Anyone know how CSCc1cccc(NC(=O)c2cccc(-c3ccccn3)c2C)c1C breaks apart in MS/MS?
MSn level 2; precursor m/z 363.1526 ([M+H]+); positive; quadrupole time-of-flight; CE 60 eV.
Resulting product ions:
91.055 | 4; 141.071 | 5; 146.061 | 8; 166.066 | 8; 167.074 | 100; 168.081 | 65; 196.077 | 42; 271.125 | 6; 273.139 | 4; 287.154 | 4
